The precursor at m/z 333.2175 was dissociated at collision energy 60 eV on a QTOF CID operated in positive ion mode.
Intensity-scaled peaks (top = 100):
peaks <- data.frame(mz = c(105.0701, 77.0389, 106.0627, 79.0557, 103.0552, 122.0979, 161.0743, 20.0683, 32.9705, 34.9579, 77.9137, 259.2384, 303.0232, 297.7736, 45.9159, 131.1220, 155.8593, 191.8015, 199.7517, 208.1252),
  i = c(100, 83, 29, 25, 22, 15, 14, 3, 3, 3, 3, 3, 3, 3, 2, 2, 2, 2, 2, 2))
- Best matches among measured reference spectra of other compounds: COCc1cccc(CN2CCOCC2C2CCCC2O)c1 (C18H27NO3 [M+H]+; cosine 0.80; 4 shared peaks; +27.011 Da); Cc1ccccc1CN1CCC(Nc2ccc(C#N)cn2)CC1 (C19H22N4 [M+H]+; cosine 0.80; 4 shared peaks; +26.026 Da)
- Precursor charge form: [M+H]+
- Possible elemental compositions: C19H28N2O3 (+0.7 ppm), C17H33O4P (-4.3 ppm), C14H28F4N2O2 (+4.6 ppm), C19H31ClF2 (+6.0 ppm); 17 CHNOPSFCl formulas within 10 ppm
- Write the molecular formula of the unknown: C19H28N2O3
- Which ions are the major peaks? 105.0701 C8H9+, 79.0557 C6H7+, 77.0389 C6H5+
- Which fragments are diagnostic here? 77.0389 = phenyl
- Calculate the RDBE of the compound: 7
- SMILES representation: COCc1cccc(CN2CCC(C3OCCC3C(N)=O)CC2)c1
